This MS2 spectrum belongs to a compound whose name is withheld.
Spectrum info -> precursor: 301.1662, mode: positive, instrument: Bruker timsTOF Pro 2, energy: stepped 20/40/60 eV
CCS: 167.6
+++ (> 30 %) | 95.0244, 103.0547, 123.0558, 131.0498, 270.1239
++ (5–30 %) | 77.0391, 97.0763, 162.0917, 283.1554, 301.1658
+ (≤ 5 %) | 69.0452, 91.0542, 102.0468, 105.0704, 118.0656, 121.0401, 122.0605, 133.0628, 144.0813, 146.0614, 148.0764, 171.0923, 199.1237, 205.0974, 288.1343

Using [M+H]+, the arithmetic 301.1662 - 1.0073 gives 300.1589 Da for M.
10 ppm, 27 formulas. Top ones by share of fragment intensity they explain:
C16H20N4O2 +1.0 ppm, 98%
C13H21FN4O3 -2.8 ppm, 66%
C11H21ClN8 +3.8 ppm, 93%
C14H25N2O3P -4.5 ppm, 66%
C9H17FN10O +6.1 ppm, 98%
Candidate C16H20N4O2 preferred (+1.0 ppm, RDBE 9); candidates such as C9H17FN10O achieve the same coverage only with more heteroatom kinds.
Working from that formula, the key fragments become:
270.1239 C15H16N3O2+, loss of methylamine (CH5N)
131.0498 C9H7O+, loss of C7H14N4O
123.0558 C6H7N2O+, loss of C10H14N2O
103.0547 C8H7+, loss of C8H14N4O2
95.0244 C4H3N2O+, loss of C12H18N2O
Cleaved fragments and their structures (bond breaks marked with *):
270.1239 *C(=O)c1cccc(CCNC(=O)c2cnn(CC)c2)c1
131.0498 *CCc1cccc(C(*)=O)c1
123.0558 *C(=O)c1cnn(CC)c1
103.0547 *CCc1cccc(*)c1
Compound: CCn1cc(C(=O)NCCc2cccc(C(=O)NC)c2)cn1; Formula: C16H20N4O2
